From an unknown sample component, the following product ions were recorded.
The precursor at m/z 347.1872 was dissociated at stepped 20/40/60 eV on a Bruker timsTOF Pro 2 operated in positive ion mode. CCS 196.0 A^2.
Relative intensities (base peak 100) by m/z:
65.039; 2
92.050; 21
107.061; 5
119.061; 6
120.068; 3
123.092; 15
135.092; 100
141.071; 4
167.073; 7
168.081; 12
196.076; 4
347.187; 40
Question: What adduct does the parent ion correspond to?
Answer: [M+H]+
Question: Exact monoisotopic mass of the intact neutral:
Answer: 346.1794
Question: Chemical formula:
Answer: C21H22N4O
Question: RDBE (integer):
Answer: 13
Question: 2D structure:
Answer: Cc1ccc(-c2cncc(C(=O)NCc3ncccc3N(C)C)c2)cc1
